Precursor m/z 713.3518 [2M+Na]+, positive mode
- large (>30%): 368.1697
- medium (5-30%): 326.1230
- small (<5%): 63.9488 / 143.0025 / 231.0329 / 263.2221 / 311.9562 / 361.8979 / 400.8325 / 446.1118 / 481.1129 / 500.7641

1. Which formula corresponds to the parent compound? C17H23N5O3
2. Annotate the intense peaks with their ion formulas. 368.1697 C17H23N5NaO3+; 326.1230 C14H17N5NaO3+
3. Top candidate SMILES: COC1CC(c2nc(C)n[nH]2)N(C(=O)c2ccnc(OC(C)C)c2)C1
4. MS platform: Bruker timsTOF Pro 2
5. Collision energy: 60 eV
6. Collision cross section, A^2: 269.8
